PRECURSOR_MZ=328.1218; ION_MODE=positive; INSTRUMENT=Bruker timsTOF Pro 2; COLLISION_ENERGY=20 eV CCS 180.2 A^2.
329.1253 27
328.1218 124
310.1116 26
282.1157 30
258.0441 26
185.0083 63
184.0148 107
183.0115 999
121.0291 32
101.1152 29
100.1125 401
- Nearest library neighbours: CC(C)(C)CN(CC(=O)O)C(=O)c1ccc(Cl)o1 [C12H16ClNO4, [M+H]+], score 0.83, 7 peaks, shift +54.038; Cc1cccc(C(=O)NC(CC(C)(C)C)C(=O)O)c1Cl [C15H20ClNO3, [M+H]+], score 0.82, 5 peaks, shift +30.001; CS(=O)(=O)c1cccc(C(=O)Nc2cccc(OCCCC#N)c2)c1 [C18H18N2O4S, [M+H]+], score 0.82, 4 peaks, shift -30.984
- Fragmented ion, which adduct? [M+H]+
- Top-ranked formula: C15H21NO5S
- Assign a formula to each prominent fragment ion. 282.1157 C14H20NO3S+, 183.0115 C8H7O3S+, 100.1125 C6H14N+
- What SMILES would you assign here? c1cc(C(=O)N(CC(=O)O)CC(C)(C)C)ccc1S(C)(=O)=O
- Known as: 2-[N-(2,2-dimethylpropyl)-1-(4-methanesulfonylphenyl)formamido]acetic acid
